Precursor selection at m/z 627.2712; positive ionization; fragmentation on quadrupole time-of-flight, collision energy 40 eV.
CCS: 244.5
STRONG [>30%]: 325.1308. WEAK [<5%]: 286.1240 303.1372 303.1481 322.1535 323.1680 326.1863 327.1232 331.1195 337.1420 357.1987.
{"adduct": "[2M+Na]+", "neutral_mass": "302.1413", "formula": "C12H22N4O3S"}
